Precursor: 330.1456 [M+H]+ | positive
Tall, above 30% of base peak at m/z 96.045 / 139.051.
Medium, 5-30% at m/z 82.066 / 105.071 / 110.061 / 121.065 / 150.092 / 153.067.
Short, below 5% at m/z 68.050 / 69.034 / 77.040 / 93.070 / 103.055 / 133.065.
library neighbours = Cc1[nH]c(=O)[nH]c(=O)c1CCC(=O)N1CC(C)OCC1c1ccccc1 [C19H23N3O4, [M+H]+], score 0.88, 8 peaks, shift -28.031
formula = C17H19N3O4
smiles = Cc1[nH]c(=O)[nH]c(=O)c1CCC(=O)N1CCc2ccc(O)cc2C1
instrument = Bruker timsTOF Pro 2
collision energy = 60 eV
ccs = 182.4
